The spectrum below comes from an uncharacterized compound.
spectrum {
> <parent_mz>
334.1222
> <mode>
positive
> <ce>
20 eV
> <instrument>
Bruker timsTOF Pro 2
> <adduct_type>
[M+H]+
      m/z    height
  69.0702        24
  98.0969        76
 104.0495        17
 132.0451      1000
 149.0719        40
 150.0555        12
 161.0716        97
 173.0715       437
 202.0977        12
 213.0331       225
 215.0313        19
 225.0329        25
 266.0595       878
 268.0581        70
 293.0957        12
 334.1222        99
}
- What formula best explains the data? C16H19N3O3S
- Groups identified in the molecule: nitrile; sulfonamide; benzene ring
- Annotation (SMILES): N#CCCN(CC1CCC1)S(=O)(=O)Cc1noc2ccccc12
